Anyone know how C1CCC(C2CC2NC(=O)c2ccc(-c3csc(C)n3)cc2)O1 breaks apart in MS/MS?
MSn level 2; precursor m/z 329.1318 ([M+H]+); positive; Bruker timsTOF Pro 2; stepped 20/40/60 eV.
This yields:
89.0392	70
133.0118	71
159.0149	23
173.0305	21
174.0380	391
202.0341	999
